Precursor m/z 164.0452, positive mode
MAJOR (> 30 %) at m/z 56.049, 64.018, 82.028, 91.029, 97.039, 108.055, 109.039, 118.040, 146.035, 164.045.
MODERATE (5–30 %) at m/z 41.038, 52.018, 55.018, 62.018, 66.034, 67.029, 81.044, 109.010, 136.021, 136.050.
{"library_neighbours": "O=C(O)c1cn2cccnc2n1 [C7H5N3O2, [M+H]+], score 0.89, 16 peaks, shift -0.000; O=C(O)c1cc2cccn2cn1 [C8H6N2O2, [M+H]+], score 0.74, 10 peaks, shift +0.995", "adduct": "[M+H]+", "neutral_mass": "163.0382", "candidate_formulas": "C7H5N3O2 (-1.6 ppm)", "formula": "C7H5N3O2", "groups": "carboxylic acid; pyrazole; pyrimidine", "smiles": "O=C(O)c1cnn2cccnc12", "name": "Pyrazolo[1,5-a]pyrimidine-3-carboxylic acid", "instrument": "Orbitrap ID-X", "collision_energy": "60% (normalized)"}
